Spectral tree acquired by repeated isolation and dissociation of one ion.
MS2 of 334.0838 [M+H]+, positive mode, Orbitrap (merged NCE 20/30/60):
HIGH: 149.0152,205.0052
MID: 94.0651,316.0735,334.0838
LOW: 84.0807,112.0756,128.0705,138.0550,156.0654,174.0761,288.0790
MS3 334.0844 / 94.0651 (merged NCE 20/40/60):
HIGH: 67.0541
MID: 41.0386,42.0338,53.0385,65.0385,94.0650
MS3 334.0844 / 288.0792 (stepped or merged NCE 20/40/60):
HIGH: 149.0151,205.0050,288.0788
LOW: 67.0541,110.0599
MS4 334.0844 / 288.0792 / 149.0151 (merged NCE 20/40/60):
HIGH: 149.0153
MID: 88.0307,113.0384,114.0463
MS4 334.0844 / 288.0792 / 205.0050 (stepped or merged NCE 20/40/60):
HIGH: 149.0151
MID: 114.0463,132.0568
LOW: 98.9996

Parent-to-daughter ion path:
C17H17ClNO4+, minus C11H9ClO4 gives C6H8N+
C17H17ClNO4+, minus CH2O2 gives C16H15ClNO2+, minus C7H9NO2 gives C9H6Cl+
C17H17ClNO4+, minus CH2O2 gives C16H15ClNO2+, minus C5H9N gives C11H6ClO2+
Write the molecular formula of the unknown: C17H16ClNO4
Putative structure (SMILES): O=C(O)C1CCCN(C(=O)c2ccc(-c3ccccc3Cl)o2)C1
